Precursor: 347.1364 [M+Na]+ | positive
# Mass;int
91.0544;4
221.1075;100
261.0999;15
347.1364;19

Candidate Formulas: C11H21F5N2O3 (-0.2 ppm), C19H20N2O3 (-0.7 ppm), C13H26Cl2N4O (-3.7 ppm); 21 CHNOPSFCl formulas within 5 ppm
Formula: C19H20N2O3
Precursor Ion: C19H20N2NaO3+
Fragments: 261.0999 C15H14N2NaO+, 221.1075 C15H13N2+, 91.0544 C7H7+
Class: Organoheterocyclic compounds > Benzopyrazoles > Indazoles
Groups: carboxylic acid; benzene ring; pyrazole
Smiles: CC(C)(OCc1nn(Cc2ccccc2)c2ccccc12)C(=O)O
Name: Bindarit
Instrument: Orbitrap ID-X
Collision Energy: 20% (normalized)
